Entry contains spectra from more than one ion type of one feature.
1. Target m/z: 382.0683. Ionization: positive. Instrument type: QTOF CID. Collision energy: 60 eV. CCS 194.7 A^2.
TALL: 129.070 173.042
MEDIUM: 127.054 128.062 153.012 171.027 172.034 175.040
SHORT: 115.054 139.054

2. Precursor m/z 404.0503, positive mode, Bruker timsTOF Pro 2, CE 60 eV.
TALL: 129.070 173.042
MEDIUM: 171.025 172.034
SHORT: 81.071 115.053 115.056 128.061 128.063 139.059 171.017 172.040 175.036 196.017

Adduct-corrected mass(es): 381.0610 from 382.0683 as [M+H]+; 381.0611 from 404.0503 as [M+Na]+.
{"formula": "C19H15N3O2S2", "fragments": "from the [M+Na]+ precursor, 173.042 C11H9S+", "smiles": "O=C(Cn1cnc2ccsc2c1=O)NC(c1ccccc1)c1cccs1"}
